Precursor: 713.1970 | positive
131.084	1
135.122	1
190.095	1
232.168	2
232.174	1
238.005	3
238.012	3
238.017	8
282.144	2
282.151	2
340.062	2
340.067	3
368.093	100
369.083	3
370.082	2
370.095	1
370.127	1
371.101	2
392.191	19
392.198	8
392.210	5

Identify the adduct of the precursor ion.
[2M+Na]+
Elemental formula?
C18H19NO4S
RDBE:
10
Translate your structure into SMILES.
O=C(CS(=O)(=O)c1ccc(O)cc1)NC1(c2ccccc2)CCC1
Which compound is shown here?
2-(4-hydroxybenzenesulfonyl)-N-(1-phenylcyclobutyl)acetamide
Instrument:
Bruker timsTOF Pro 2
Collision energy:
60 eV
Collision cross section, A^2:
260.4
